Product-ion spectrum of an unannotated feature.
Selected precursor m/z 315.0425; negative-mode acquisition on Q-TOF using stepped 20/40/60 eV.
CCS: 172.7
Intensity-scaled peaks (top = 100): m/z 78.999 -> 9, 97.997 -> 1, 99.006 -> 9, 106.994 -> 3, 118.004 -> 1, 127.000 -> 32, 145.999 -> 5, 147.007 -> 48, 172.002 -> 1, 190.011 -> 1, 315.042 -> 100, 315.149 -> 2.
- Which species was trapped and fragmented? [M-H]-
- Exact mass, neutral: 316.0493
- Composition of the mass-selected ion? C13H10F3N2O2S-
- Fragment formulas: 147.007 C6H2F3O-; 145.999 C6HF3O-; 127.000 C6HF2O-; 99.006 C5HF2-
- Calculated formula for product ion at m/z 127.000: C6HF2O-
- Which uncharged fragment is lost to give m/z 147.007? C7H8N2OS
- Neutral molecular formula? C13H11F3N2O2S
- Sum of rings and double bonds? 8
- What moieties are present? amide; phenol; benzene ring; thiazole; aryl fluoride
- Assigned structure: Cc1nc(CNC(=O)c2cc(F)c(F)c(O)c2F)c(C)s1
